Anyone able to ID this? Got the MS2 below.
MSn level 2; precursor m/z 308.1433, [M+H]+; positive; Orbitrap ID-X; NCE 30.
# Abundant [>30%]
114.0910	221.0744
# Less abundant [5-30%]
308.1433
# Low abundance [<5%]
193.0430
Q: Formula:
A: C15H21N3O2S
Q: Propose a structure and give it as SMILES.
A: CCOc1ccc2nc(NCCN3CCOCC3)sc2c1
